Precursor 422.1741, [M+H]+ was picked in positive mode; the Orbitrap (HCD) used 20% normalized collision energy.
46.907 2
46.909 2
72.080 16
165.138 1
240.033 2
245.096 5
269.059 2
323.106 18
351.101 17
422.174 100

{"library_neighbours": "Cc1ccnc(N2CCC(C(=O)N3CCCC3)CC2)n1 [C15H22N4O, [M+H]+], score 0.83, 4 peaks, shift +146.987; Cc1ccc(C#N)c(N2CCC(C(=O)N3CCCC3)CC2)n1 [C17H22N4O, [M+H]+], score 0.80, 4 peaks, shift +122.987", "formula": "C20H27N3O5S", "fragments": "351.101 C16H19N2O5S+; 323.106 C15H19N2O4S+; 245.096 C10H17N2O3S+; 72.080 C4H10N+", "neutral_losses": "C4H9N (pyrrolidine) to 351.101", "smiles": "CCC1Oc2ccc(S(=O)(=O)N3CCC(C(=O)N4CCCC4)CC3)cc2NC1=O", "name": "2-ETHYL-6-{[4-(PYRROLIDINE-1-CARBONYL)PIPERIDIN-1-YL]SULFONYL}-3,4-DIHYDRO-2H-1,4-BENZOXAZIN-3-ONE"}
